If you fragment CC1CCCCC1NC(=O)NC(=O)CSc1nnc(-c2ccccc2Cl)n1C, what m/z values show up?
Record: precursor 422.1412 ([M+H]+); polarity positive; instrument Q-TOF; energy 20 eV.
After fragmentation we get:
s, >30%	309.0215
m, 5-30%	283.0417, 197.1291
w, <5%	422.1413, 266.0153
CCS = 206.8
